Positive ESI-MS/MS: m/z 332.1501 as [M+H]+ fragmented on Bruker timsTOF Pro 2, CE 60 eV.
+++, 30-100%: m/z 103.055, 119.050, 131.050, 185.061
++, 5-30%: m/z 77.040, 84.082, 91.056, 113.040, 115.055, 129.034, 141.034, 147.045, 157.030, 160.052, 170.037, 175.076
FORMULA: C18H21NO5
SMILES: C1CCN(C(=O)C2CC2c2ccc3c(c2)OCCO3)CC1C(=O)O
